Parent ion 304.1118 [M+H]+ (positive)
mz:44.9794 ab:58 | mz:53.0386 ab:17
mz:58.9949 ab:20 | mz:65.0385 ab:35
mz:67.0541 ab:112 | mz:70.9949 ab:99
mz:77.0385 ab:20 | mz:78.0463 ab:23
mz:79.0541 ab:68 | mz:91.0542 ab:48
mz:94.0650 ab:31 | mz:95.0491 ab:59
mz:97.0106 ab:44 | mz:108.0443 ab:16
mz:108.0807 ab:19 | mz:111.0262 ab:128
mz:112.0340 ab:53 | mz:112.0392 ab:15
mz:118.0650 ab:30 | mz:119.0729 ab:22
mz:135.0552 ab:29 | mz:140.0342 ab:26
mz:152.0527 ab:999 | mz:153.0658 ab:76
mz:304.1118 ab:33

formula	C15H17N3O2S
precursor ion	C15H18N3O2S+
fragments	153.0658 C7H9N2O2+, 152.0527 C8H10NS+
smiles	C(c1nc2c(s1)CCCC2)N(C)C(=O)c1ccc[nH]c1=O
instrument	Orbitrap ID-X, MSn scans merged into one pseudo-MS2
collision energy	stepped or merged NCE 15/20/30/40/60
